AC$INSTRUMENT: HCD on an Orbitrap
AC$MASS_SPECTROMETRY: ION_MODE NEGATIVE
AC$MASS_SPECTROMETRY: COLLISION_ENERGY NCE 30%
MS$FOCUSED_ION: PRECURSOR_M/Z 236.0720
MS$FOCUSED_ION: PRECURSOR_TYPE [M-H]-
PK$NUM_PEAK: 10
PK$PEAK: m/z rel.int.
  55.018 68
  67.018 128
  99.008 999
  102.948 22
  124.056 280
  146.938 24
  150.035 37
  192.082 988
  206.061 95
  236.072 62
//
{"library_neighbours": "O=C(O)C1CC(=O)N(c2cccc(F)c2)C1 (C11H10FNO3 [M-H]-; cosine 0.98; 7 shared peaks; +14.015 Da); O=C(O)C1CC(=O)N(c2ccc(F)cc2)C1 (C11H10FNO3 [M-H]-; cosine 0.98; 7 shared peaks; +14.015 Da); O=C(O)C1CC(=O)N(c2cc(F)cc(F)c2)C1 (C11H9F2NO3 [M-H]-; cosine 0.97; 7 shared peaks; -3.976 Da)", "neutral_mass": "237.0801", "formula": "C12H12FNO3", "fragments": "206.061 C11H9FNO2-; 192.082 C11H11FNO-; 124.056 C7H7FN-; 99.008 C4H3O3-; 67.018 C4H3O-", "neutral_losses": "CH2O (formaldehyde) to 206.061, CO2 (carbon dioxide) to 192.082", "groups": "carboxylic acid, lactam, benzene ring, aryl fluoride", "smiles": "Cc1ccc(N2CC(C(=O)O)CC2=O)cc1F", "name": "1-(3-fluoro-4-methylphenyl)-5-oxopyrrolidine-3-carboxylic acid"}
